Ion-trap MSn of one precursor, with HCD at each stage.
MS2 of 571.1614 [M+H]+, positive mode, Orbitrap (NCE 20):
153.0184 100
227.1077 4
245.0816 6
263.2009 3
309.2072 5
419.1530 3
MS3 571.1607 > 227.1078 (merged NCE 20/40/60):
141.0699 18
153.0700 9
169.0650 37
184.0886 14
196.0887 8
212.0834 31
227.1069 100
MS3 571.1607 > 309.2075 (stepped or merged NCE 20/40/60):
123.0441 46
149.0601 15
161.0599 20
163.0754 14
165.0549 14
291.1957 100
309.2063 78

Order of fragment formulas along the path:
C32H27O10+ -(C17H12O8)-> C15H15O2+
{"formula": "C32H26O10", "class": "Flavonoids / Biflavonoids and polyflavonoids", "np_class": "Shikimates and Phenylpropanoids; Flavonoids", "smiles": "COc1ccc(C2Oc3cc(O)cc(O)c3C(=O)C2C2C(=O)c3c(O)cc(O)cc3OC2c2ccc(OC)cc2)cc1", "name": "(-)-CHAMAEJASMENIN B"}
